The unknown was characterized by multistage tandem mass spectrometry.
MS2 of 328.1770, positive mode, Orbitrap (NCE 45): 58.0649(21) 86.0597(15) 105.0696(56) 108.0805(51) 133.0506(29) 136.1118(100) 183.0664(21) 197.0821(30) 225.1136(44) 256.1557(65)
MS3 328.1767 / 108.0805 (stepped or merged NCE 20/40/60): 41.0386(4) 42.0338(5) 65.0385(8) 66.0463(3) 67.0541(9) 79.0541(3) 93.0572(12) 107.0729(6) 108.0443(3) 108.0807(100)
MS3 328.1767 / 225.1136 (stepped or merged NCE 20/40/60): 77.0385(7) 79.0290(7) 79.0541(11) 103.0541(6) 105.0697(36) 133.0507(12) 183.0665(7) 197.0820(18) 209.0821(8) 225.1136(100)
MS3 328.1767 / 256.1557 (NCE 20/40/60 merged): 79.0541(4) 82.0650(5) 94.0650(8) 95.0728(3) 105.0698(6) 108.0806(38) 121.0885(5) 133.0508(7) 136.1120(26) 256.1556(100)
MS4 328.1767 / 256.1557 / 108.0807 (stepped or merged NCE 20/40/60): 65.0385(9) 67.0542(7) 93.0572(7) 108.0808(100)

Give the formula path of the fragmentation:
C17H22N5O2+, minus C10H12N4O2 gives C7H10N+
C17H22N5O2+, minus C4H9NO2 gives C13H13N4+
C17H22N5O2+, minus C3H4O2 gives C14H18N5+, minus C7H8N4 gives C7H10N+
adduct	[M+H]+
formula	C17H21N5O2
smiles	CC1OC2(CC3CCC(C2)N3c2nccnc2C#N)CN(C)C1=O
